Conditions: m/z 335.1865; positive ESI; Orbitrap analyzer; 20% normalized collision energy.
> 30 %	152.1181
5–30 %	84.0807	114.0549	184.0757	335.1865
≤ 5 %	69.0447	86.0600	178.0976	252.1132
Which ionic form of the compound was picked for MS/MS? [M+H]+
Exact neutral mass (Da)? 334.1794
Candidate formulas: C12H23F5N4O (+0.1 ppm), C16H27FO6 (+0.2 ppm), C20H22N4O (-0.4 ppm), C10H20F2N10O (+0.8 ppm), C14H27ClF4N2 (-2.0 ppm); 17 CHNOPSFCl formulas within 5 ppm
Which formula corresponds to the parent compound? C20H22N4O
Report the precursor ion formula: C20H23N4O+
Top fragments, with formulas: 184.0757 C12H10NO+, 152.1181 C8H14N3+, 84.0807 C5H10N+
Peaks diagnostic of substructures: 84.0807 = tetrahydropyridinium (piperidine type)
Structure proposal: O=C(c1ccc(Cc2ccccc2)[nH]1)N1CCCCC1c1ncc[nH]1
